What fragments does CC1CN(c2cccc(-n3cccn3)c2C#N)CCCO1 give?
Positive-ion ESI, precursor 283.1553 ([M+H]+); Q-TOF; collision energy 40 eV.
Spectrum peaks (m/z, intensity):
High [above 30% of base peak]: 170.0736, 183.0808, 197.0846
Mid [5-30%]: 143.0605, 155.0619, 156.0665, 171.0828, 181.0749, 184.0852, 196.0870, 208.0874, 209.0860, 225.1145
CCS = 166.5
